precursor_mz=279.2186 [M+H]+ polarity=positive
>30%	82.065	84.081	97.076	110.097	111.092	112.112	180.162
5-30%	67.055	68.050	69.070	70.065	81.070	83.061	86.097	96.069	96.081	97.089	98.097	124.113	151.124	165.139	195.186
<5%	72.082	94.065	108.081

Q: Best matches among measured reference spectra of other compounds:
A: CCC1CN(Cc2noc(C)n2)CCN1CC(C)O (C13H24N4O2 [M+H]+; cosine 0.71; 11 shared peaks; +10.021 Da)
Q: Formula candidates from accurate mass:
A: C12H27FN4O2 (-1.7 ppm), C15H26N4O (+2.4 ppm), C12H30N4OS (-9.7 ppm); 7 CHNOPSFCl formulas within 10 ppm
Q: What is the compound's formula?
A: C15H26N4O
Q: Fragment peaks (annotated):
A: 180.162 C11H20N2+, 111.092 C6H11N2+, 97.076 C5H9N2+, 84.081 C5H10N+, 82.065 C5H8N+
Q: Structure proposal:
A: C1CCCC1N1CCN(C(C)c2nnc(C)o2)CC1C
Q: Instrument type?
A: Bruker timsTOF Pro 2
Q: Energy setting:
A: 60 eV
Q: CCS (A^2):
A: 163.4
